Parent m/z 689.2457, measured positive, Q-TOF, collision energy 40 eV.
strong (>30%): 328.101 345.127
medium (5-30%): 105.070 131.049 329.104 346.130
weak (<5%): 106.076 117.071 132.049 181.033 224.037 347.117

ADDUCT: [2M+H]+
FORMULA: C18H20N2O3S
NAME: 2-[4-(aminomethyl)phenyl]-N-(2,2-dioxo-3,4-dihydro-1H-2lambda6-benzothiopyran-4-yl)acetamide
SMILES: NCc1ccc(CC(=O)NC2CS(=O)(=O)Cc3ccccc32)cc1
